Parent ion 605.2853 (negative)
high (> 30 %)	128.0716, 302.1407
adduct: [2M-H]-
formula: C17H21NO4
smiles: c1cc(CC(=O)N2CCCCC2C(=O)O)cc2c1OCCC2
instrument: Bruker timsTOF Pro 2
collision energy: stepped 20/40/60 eV
ccs: 235.9
